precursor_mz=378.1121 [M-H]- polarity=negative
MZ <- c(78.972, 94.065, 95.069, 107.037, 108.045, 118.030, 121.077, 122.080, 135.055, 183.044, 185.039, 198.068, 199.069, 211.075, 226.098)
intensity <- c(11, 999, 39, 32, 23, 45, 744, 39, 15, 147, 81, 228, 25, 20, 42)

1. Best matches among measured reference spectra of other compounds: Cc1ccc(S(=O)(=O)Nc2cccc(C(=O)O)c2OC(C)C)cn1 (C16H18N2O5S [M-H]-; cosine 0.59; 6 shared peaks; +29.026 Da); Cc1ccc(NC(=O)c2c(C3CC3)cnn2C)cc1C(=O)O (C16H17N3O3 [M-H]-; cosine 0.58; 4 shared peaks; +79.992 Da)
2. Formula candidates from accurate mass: C10H18FN9O4S (+1.9 ppm), C17H21N3O5S (-2.2 ppm), C16H27FNO2PS2 (-2.9 ppm), C14H28ClF2NO2S2 (-6.4 ppm), C11H23F2N3O7S (-8.2 ppm); 121 CHNOPSFCl formulas within 10 ppm
3. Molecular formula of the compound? C17H21N3O5S
4. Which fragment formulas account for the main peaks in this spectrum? 185.039 C7H9N2O2S-, 121.077 C7H9N2-, 118.030 C7H4NO-, 94.065 C6H8N-
5. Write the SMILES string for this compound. CC(C)Oc1c(NS(=O)(=O)c2c(C3CC3)cnn2C)cccc1C(=O)O
6. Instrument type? Bruker timsTOF Pro 2
7. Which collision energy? 60 eV
8. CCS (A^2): 193.9
